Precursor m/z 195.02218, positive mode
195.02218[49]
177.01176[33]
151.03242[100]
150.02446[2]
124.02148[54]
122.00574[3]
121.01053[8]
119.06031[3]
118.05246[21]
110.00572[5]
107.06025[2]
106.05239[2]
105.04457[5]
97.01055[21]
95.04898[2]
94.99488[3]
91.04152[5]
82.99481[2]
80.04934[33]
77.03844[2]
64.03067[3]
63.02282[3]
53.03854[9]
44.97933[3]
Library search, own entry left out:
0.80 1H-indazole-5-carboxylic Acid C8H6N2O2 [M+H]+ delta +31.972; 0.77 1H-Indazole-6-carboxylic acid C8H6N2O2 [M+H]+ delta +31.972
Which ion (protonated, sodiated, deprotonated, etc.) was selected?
[M+H]+
Proposed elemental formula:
C8H6N2O2S
Which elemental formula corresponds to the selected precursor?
C8H7N2O2S+
Losses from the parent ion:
H2O (water) to 177.01176, CO2 (carbon dioxide) to 151.03242
Output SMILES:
O=C(O)c1ccc(-c2ccn[nH]2)s1
Instrument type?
Orbitrap ID-X, MSn scans merged into one pseudo-MS2
Energy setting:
stepped or merged NCE 20/30/40/60
